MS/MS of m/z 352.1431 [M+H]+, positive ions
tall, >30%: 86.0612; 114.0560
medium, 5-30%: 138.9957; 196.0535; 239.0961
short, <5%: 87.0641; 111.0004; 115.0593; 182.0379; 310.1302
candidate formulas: C11H25F3N3O2PS (+0.3 ppm), C17H22ClN3O3 (+2.4 ppm), C12H22ClF4N3O2 (+6.1 ppm); 66 CHNOPSFCl formulas within 10 ppm
formula: C17H22ClN3O3
fragments: 239.0961 C12H16ClN2O+, 196.0535 C10H11ClNO+, 138.9957 C7H4ClO+, 114.0560 C5H8NO2+, 86.0612 C4H8NO+
smiles: C(=O)(CN(C)C(C)=O)N1CCCN(C(=O)c2ccc(Cl)cc2)CC1
name: N-{2-[4-(4-chlorobenzoyl)-1,4-diazepan-1-yl]-2-oxoethyl}-N-methylacetamide
instrument: Bruker timsTOF Pro 2
collision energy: 40 eV
ccs: 176.5
